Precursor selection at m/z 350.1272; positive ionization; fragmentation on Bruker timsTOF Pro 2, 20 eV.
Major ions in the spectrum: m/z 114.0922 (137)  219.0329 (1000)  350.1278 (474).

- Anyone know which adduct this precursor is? [M+H]+
- Which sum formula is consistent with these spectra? C17H20ClN3O3
- Fragment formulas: 219.0329 C11H8ClN2O+, 114.0922 C6H12NO+
- Seeing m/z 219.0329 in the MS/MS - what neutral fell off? C6H13NO2
- Please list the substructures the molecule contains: amide, alcohol, benzene ring, pyrrolidine, pyrazole, aryl chloride
- Write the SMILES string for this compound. Cc1nn(-c2ccc(Cl)cc2)cc1C(=O)N1CC(CO)CC1CO
